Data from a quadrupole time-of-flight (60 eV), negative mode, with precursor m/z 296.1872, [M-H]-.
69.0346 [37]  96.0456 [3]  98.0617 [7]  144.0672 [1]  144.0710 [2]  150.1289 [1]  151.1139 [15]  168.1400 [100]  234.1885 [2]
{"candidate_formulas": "C16H27NO4 (+1.6 ppm), C14H29F2NOS (+2.3 ppm), C14H24FN5O (-6.8 ppm), C14H26F3NO2 (+9.8 ppm); 12 CHNOPSFCl formulas within 10 ppm", "formula": "C16H27NO4", "precursor_ion": "C16H26NO4-", "fragments": "168.1400 C10H18NO-, 151.1139 C10H15O-, 98.0617 C5H8NO-, 69.0346 C4H5O-", "smiles": "O=C(CCCC1CCCCC1)N1CCC(O)(C(=O)O)CC1"}
